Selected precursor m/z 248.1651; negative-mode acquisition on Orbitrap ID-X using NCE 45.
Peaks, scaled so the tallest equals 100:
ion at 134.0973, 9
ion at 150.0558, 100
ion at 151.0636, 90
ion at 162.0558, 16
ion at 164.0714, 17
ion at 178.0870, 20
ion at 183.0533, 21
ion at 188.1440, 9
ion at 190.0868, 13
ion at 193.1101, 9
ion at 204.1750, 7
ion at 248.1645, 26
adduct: [M-H]-
formula: C15H23NO2
smiles: CCCCc1c(CC=C(C)C)[nH]c(O)c(C)c1=O
name: 5-Butyl-4-hydroxy-3-methyl-6-(3-methylbut-2-enyl)-1H-pyridin-2-one
